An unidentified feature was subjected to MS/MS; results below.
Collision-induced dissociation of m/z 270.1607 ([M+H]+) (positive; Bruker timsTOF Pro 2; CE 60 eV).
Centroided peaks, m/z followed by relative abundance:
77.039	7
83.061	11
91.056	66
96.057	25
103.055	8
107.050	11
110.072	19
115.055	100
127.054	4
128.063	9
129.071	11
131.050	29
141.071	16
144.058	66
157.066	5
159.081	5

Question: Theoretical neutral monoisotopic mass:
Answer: 269.1528
Question: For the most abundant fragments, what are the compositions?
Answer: 144.058 C8H6N3+, 131.050 C9H7O+, 115.055 C9H7+, 96.057 C4H6N3+, 91.056 C7H7+
Question: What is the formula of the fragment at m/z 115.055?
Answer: C9H7+
Question: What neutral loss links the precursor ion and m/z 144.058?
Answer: C8H14O
Question: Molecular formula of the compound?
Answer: C16H19N3O
Question: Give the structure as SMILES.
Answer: CCn1cc(NC(C)C2=Cc3ccccc3OC2)cn1
